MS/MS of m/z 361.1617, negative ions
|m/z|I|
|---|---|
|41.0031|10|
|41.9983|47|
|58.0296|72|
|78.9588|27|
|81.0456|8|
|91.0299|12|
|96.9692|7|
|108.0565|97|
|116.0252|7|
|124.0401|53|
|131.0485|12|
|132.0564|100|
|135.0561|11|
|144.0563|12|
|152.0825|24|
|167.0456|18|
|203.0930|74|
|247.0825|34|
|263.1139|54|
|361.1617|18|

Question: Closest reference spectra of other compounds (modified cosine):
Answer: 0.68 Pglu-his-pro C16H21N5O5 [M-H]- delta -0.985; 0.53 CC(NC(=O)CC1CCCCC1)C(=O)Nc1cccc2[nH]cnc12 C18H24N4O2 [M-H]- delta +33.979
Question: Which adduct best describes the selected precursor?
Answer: [M-H]-
Question: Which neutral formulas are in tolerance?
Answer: C18H29Cl2FN2 (-0.6 ppm), C16H22N6O4 (-3.5 ppm), C24H26OS (-4.0 ppm); 33 CHNOPSFCl formulas within 5 ppm
Question: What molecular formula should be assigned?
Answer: C16H22N6O4
Question: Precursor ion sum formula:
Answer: C16H21N6O4-
Question: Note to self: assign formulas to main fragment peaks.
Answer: 263.1139 C12H15N4O3-, 247.0825 C11H11N4O3-, 203.0930 C10H11N4O-, 132.0564 C7H6N3-, 124.0401 C6H6NO2-, 108.0565 C5H6N3-, 58.0296 C2H4NO-, 41.9983 CNO-
Question: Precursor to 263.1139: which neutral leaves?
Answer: C4H6N2O
Question: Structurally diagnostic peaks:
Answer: 41.9983 = cyanate
Question: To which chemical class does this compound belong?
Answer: Carboxylic acids and derivatives / Amino acids, peptides, and analogues
Question: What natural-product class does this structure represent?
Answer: Amino acids and Peptides; Small peptides
Question: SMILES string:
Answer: O=C(C(Cc1cnc[nH]1)NC(=O)C1CCC(=O)N1)N1CCCC1C(N)=O
Question: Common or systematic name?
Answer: protirelin
Question: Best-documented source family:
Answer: Hominidae
Question: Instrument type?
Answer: Orbitrap ID-X, MSn scans merged into one pseudo-MS2
Question: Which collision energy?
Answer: stepped or merged NCE 20/30/40/60
